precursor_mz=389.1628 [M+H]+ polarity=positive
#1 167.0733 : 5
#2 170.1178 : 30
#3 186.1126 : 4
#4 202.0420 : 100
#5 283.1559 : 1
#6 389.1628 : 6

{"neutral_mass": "388.1554", "candidate_formulas": "C21H25ClN2O3 (+0.4 ppm), C12H21FN10O2S (+0.4 ppm), C19H30ClO4P (-3.9 ppm), C14H22ClFN8O2 (+4.4 ppm); 53 CHNOPSFCl formulas within 5 ppm", "formula": "C21H25ClN2O3", "precursor_ion": "C21H26ClN2O3+", "fragments": "202.0420 C12H9ClN+; 186.1126 C9H16NO3+; 170.1178 C9H16NO2+; 167.0733 C12H9N+", "rdbe": "10", "class": "Benzylethers", "name": "Bepotastine", "smiles": "OC(=O)CCCN1CCC(OC(c2ccc(Cl)cc2)c2ccccn2)CC1", "instrument": "Orbitrap ID-X", "collision_energy": "NCE 20%"}
